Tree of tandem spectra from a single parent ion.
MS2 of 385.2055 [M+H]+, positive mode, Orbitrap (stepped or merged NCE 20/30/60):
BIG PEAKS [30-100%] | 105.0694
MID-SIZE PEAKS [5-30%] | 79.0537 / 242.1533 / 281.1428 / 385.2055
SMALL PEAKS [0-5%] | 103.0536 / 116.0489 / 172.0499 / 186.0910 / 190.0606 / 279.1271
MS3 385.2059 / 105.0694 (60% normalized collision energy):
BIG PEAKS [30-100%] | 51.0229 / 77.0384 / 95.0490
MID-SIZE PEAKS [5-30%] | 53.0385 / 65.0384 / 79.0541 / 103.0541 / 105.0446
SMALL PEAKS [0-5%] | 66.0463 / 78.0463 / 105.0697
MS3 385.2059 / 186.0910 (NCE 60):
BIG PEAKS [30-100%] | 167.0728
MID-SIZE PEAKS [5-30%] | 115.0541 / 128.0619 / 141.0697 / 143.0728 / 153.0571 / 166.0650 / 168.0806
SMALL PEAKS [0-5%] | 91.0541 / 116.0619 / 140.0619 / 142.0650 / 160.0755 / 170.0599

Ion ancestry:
C21H29N4OS+, minus C13H20N4OS gives C8H9+
1. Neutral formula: C21H28N4OS
2. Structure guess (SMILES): Cc1ccc(CN(Cc2cc(=O)n3nc(C(C)C)sc3n2)CC(C)C)cc1
